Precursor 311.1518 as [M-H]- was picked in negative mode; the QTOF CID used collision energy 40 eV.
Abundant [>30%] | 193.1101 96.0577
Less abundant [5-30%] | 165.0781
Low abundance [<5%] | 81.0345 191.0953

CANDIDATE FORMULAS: C17H20N4O2 (+1.4 ppm), C12H21ClN8 (+4.2 ppm), C11H22F2N4O4 (-5.9 ppm), C10H25N4O5P (+9.0 ppm); 30 CHNOPSFCl formulas within 10 ppm
FORMULA: C17H20N4O2
GROUPS: amide, benzene ring, pyrrolidine, pyrazole
SMILES: Cn1nccc1NC(=O)C1CCCN1C(=O)Cc1ccccc1
